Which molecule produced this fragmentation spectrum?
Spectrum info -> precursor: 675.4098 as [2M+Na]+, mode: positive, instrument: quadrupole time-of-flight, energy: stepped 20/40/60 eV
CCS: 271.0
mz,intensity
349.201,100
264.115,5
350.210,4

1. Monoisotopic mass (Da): 326.2107
2. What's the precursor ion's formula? C38H52N8NaO2+
3. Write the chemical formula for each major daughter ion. 349.201 C19H26N4NaO+, 264.115 C16H14N3O+
4. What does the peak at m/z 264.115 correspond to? C16H14N3O+
5. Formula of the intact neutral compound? C19H26N4O
6. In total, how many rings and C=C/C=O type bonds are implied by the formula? 9
7. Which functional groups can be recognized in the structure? urea, benzene ring, imidazole
8. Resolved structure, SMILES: CC1(C)CCN1C(=O)NCc1nccn1CCCc1ccccc1
